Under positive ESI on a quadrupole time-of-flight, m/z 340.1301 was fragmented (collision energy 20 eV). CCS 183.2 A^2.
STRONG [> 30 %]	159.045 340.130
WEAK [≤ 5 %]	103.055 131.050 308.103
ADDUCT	[M+H]+
FORMULA	C18H17N3O4
GROUPS	ester, amide, methoxy, benzene ring, pyrazole, alkyne
SMILES	C#CCOc1ccc(C(=O)N2CCc3[nH]nc(C(=O)OC)c3C2)cc1
